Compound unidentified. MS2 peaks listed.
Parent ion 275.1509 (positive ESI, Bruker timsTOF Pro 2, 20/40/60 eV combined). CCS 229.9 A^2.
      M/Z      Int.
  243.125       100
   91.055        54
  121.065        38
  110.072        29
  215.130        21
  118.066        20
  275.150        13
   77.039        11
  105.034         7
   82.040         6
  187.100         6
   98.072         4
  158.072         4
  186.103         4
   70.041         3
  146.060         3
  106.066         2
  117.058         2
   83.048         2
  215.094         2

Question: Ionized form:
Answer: [M+H]+
Question: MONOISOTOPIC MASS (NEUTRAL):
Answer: 274.1430
Question: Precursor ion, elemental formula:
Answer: C14H19N4O2+
Question: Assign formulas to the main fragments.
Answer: 243.125 C13H15N4O+; 215.130 C12H15N4+; 121.065 C8H9O+; 110.072 C5H8N3+; 91.055 C7H7+
Question: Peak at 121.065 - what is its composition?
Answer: C8H9O+
Question: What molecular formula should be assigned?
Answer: C14H18N4O2
Question: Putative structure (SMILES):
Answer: CCn1cnnc1CNC(=O)C(OC)c1ccccc1
